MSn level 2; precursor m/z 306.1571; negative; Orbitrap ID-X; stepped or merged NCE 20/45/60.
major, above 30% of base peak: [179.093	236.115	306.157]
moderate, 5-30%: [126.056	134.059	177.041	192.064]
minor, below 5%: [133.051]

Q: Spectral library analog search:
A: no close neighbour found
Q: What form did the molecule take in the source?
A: [M-H]-
Q: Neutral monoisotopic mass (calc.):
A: 307.1644
Q: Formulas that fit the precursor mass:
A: C14H21N5O3 (-0.2 ppm), C14H29NO2S2 (+1.3 ppm), C9H22ClN9O (+2.6 ppm); 7 CHNOPSFCl formulas within 5 ppm
Q: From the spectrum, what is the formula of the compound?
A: C14H21N5O3
Q: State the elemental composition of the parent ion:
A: C14H20N5O3-
Q: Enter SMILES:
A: CCCC(=O)NCC(=O)Nc1cnc(N2CCOCC2)nc1
